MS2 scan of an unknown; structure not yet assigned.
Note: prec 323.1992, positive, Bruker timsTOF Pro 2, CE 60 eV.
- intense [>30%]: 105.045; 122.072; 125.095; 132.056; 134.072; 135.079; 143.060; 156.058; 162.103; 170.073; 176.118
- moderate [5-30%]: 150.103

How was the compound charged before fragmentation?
[M+H]+
Provide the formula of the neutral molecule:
C18H22N6
Structural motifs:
aniline nitrogen, nitrile, pyridine, pyrrolidine
Name:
5-[(3R,4R)-3-cyclopropyl-4-[3-(propan-2-yl)-1H-1,2,4-triazol-5-yl]pyrrolidin-1-yl]pyridine-2-carbonitrile
Tentative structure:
CC(C)c1n[nH]c(C2CN(c3ccc(C#N)nc3)CC2C2CC2)n1
